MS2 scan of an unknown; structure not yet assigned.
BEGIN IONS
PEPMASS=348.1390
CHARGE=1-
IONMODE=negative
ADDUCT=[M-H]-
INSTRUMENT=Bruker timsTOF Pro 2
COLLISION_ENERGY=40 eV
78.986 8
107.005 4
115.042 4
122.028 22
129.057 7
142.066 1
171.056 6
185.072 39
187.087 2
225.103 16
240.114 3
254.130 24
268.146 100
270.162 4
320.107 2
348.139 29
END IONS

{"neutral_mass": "349.1460", "formula": "C17H23N3O3S", "groups": "amide, sulfonamide, benzene ring, indole, piperidine", "smiles": "CCN(C1CCN(C(=O)c2ccc3cc[nH]c3c2)CC1)S(C)(=O)=O", "name": "N-ethyl-N-[1-(1H-indole-6-carbonyl)piperidin-4-yl]methanesulfonamide"}
